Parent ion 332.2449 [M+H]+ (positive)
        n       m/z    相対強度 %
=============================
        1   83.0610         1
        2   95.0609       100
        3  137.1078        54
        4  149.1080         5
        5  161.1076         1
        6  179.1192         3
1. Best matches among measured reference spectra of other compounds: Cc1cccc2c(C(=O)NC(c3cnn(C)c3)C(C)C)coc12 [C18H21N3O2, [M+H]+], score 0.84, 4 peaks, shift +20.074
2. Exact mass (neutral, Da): 331.2372
3. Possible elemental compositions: C18H29N5O (+1.2 ppm), C15H30FN5O2 (-2.2 ppm), C15H33N5OS (-8.9 ppm), C18H34FNOS (+9.4 ppm); 9 CHNOPSFCl formulas within 10 ppm
4. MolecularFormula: C18H29N5O
5. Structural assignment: Cc1nn(C(C)C)cc1CNC(c1nccn1C)C1CCOCC1
6. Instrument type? Bruker timsTOF Pro 2
7. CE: 40 eV
8. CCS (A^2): 181.8
